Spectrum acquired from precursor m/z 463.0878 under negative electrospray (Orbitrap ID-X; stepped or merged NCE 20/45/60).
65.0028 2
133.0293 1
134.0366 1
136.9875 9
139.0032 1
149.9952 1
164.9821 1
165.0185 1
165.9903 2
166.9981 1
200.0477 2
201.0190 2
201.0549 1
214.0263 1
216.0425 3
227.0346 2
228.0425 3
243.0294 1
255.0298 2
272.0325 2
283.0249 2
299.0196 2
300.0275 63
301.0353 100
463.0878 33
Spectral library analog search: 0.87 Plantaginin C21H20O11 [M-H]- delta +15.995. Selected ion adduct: [M-H]-. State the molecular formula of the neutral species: C21H20O12. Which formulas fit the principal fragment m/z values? 301.0353 C15H9O7-; 300.0275 C15H8O7-. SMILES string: Oc1cc(-c2cc(=O)c3c(O)c(O)c(OC4OC(CO)C(O)C(O)C4O)cc3o2)ccc1O. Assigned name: 6-Hydroxyluteolin 7-glucoside.
